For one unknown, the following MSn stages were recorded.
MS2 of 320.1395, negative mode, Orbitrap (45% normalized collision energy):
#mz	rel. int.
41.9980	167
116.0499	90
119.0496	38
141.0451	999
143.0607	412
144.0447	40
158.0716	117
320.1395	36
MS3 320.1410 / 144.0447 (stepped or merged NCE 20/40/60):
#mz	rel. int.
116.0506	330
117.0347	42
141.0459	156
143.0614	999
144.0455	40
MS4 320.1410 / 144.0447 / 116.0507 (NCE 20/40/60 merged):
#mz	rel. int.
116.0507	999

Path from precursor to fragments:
C19H18N3O2-, minus C10H12N2O gives C9H6NO-, minus CO gives C8H6N-
Adduct: [M-H]-
Formula: C19H19N3O2
Smiles: COc1ccc(CCC(=O)NN=Cc2c[nH]c3ccccc23)cc1
